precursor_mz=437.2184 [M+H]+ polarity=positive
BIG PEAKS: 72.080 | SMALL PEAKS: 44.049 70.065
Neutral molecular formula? C24H28N4O4
Which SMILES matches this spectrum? COc1ccc2c(c1)CC(C(=O)Nc1ccc(-c3cn[nH]c3)cc1OCCN(C)C)CO2
Identify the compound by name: chroman 1
Instrument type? Orbitrap ID-X
CE: 45% (normalized)
